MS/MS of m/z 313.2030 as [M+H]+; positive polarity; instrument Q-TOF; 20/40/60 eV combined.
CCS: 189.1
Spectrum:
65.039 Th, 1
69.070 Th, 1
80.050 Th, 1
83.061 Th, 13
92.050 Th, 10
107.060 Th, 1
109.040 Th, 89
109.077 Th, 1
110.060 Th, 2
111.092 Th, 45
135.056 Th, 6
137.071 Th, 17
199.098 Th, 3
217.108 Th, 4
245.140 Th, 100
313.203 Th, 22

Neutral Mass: 312.1950
Fragments: 245.140 C13H17N4O+, 217.108 C11H13N4O+, 137.071 C7H9N2O+, 135.056 C7H7N2O+, 111.092 C6H11N2+, 109.040 C5H5N2O+, 92.050 C6H6N+, 83.061 C4H7N2+
Formula: C18H24N4O
Groups: amide; aniline nitrogen; benzene ring; pyrazole
Smiles: CCn1nc(C)cc1C(=O)Nc1cccc(NC2CCCC2)c1
